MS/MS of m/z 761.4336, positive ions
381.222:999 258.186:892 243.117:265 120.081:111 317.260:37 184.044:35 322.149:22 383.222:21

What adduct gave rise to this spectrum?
[2M+H]+
Formula:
C20H32N2O3S
Substructures:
amide, sulfonamide, benzene ring
Any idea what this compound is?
3-cyclohexyl-N-[(2-{[(propan-2-yl)sulfamoyl]methyl}phenyl)methyl]propanamide
Please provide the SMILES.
CC(C)NS(=O)(=O)Cc1ccccc1CNC(=O)CCC1CCCCC1
Instrument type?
Bruker timsTOF Pro 2
Collision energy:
40 eV
CCS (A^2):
288.0
